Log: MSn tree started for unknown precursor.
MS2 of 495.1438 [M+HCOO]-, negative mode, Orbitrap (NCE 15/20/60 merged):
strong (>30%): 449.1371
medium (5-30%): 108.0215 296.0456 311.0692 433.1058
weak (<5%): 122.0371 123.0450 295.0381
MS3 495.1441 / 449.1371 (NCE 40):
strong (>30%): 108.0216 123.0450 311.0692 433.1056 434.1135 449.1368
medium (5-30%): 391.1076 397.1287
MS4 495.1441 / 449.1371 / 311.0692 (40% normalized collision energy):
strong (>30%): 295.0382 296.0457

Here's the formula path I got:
C25H24ClN4O5-, minus CH2O2 gives C24H22ClN4O3-, minus C8H10O2 gives C16H12ClN4O-
Formula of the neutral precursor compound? C24H23ClN4O3. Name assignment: HhAntag. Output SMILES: COc1cc(OC)cc(C(=O)Nc2ccc(Cl)c(-c3nc4ccc(N(C)C)cc4[nH]3)c2)c1.
